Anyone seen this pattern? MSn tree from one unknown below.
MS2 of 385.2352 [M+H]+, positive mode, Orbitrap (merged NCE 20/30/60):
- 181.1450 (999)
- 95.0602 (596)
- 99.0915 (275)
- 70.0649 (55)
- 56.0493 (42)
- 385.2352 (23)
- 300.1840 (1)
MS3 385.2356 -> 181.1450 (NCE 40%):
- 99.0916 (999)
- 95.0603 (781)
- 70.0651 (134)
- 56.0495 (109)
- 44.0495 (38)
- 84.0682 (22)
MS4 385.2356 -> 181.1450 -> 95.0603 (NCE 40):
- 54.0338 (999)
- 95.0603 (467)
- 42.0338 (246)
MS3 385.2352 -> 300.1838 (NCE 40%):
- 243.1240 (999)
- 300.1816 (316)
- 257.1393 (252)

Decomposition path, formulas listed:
C20H29N6O2+ -(C11H12N2O2)-> C9H17N4+ -(C4H10N2)-> C5H7N2+
C20H29N6O2+ -(C4H7NO)-> C16H22N5O+
Question: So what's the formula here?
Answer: C20H28N6O2
Question: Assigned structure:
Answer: CC(C)C(=O)Nc1ccc(NC(=O)N2CCN(Cc3nccn3C)CC2)cc1
